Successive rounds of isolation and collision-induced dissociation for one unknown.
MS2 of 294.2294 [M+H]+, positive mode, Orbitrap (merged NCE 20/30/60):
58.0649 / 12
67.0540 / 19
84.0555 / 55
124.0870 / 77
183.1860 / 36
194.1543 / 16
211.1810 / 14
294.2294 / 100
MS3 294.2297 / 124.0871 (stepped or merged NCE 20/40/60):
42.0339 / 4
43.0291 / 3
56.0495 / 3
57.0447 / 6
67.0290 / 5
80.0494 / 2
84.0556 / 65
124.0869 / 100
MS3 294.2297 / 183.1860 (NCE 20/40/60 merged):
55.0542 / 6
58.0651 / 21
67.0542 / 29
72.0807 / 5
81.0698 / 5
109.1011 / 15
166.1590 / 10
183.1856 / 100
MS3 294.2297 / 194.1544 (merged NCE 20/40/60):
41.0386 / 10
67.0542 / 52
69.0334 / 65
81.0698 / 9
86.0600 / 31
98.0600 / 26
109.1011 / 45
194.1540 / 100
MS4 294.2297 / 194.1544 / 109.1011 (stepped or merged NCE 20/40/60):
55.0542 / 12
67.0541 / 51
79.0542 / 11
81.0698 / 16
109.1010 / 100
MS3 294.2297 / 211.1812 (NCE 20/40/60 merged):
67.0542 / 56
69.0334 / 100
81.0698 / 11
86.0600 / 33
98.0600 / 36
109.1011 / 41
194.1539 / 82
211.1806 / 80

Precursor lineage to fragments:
C15H28N5O+, minus C9H18N2O gives C6H10N3+
C15H28N5O+, minus C4H5N3O gives C11H23N2+
C15H28N5O+, minus C3H8N4 gives C12H20NO+, minus C4H7NO gives C8H13+
C15H28N5O+, minus C3H5N3 gives C12H23N2O+
Q: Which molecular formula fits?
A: C15H27N5O
Q: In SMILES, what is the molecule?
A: CC(C)(C(=O)NCC1CCC(CN)CC1)n1ccc(N)n1
